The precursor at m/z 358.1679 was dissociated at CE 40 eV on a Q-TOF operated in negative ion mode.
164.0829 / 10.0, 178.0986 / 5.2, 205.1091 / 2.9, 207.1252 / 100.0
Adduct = [M-H]-
Formula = C18H22FN5O2
Fragments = 207.1252 C10H15N4O-; 178.0986 C9H12N3O-; 164.0829 C8H10N3O-
Groups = amide, pyridine, pyrrolidine, pyrimidine, aryl fluoride
Name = 1-{3-[2-(dimethylamino)-6-hydroxypyrimidin-4-yl]pyrrolidin-1-yl}-3-(5-fluoropyridin-3-yl)propan-1-one
Smiles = CN(C)c1nc(O)cc(C2CCN(C(=O)CCc3cncc(F)c3)C2)n1
